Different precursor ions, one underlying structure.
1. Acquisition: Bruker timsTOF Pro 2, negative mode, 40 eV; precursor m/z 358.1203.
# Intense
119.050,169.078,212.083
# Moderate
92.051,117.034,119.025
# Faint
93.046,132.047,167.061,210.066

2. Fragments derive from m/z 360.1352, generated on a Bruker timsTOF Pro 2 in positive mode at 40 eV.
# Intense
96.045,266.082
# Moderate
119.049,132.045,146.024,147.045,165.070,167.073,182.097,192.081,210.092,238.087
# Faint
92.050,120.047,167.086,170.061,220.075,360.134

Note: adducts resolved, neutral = 359.1276 from 358.1203 as [M-H]-, 359.1279 from 360.1352 as [M+H]+.
Determine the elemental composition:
C21H17N3O3
Fragmentation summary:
from the [M+H]+ precursor, 266.082 C16H12NO3+; 238.087 C15H12NO2+; 210.092 C14H12NO+; 182.097 C13H12N+; 132.045 C8H6NO+
SMILES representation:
O=C(Nc1ccncc1)c1cccc(NC(=O)C2Cc3ccccc3O2)c1
